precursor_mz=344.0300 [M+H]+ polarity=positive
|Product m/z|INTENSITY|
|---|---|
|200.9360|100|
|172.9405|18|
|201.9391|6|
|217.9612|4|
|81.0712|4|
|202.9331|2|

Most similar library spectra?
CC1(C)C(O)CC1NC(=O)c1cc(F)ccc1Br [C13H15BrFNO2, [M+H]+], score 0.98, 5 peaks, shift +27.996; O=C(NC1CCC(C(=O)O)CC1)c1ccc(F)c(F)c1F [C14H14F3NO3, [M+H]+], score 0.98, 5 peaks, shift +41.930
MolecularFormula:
C14H15BrFNO3
Which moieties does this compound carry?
carboxylic acid, amide, benzene ring, aryl fluoride, aryl bromide
What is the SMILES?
O=C(NC1CCC(C(=O)O)CC1)c1ccc(F)c(Br)c1
Instrument:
Bruker timsTOF Pro 2
CE:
40 eV
CCS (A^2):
169.2
